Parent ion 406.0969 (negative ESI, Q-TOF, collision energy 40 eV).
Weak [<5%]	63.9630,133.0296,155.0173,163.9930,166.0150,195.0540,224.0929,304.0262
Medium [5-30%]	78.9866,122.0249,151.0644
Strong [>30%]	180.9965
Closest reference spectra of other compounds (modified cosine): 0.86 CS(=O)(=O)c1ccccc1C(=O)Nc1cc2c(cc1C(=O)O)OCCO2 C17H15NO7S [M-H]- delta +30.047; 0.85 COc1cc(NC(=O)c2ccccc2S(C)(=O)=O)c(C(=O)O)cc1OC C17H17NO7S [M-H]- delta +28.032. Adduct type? [M-H]-. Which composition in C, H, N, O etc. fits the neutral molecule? C19H21NO7S. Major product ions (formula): 180.9965 C8H5O3S-; 151.0644 C8H9NO2-; 78.9866 CH3O2S-. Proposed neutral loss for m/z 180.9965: C11H15NO4. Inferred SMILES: CCOc1cc(NC(=O)c2ccccc2S(C)(=O)=O)c(C(=O)O)cc1OCC.
